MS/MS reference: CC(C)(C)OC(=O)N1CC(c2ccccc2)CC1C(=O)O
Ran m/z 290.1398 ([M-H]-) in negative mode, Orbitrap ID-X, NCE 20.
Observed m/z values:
112.004	17	C4H2NO3-
142.087	17	C7H12NO2-
172.076	6	C11H10NO-
173.060	4	C11H9O2-
190.087	22	C11H12NO2-
216.066	25	C12H10NO3-
290.140	100	C16H20NO4-
